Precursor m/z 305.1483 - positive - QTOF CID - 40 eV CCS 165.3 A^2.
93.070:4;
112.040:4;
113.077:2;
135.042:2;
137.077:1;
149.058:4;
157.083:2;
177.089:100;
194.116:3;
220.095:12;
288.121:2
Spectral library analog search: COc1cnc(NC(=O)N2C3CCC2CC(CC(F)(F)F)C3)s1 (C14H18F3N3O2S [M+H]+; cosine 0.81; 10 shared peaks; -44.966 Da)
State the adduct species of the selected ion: [M+H]+
Possible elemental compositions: C14H19F3N2O2 (+3.8 ppm), C11H23F3N2O2S (-7.3 ppm), C9H17F5N6 (-8.1 ppm); 31 CHNOPSFCl formulas within 10 ppm
What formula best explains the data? C14H19F3N2O2
Formula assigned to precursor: C14H20F3N2O2+
What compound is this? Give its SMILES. NC(=O)C1(C(=O)N2C3CCC2CC(CC(F)(F)F)C3)CC1
Proper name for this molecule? 1-[3-(2,2,2-trifluoroethyl)-8-azabicyclo[3.2.1]octane-8-carbonyl]cyclopropane-1-carboxamide
